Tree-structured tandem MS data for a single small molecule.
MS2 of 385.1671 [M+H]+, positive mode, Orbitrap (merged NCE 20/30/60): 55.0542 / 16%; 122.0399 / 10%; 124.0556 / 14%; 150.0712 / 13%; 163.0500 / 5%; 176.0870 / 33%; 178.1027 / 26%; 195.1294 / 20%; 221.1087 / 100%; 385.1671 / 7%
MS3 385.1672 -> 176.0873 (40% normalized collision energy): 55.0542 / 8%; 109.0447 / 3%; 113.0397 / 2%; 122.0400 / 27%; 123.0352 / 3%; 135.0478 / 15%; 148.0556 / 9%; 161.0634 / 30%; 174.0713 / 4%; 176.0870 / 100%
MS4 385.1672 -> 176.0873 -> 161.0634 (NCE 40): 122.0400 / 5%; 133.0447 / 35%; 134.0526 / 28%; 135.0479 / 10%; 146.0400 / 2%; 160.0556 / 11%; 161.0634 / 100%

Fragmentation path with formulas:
C20H22FN4O3+ -(C9H11N3O3)-> C11H11FN+ -(CH3)-> C10H8FN+
Molecular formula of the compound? C20H21FN4O3
Elucidated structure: c1cc2c(cc1NC(=O)NCC1CCN(c3ccc(F)cc3)C1)oc(=O)n2C
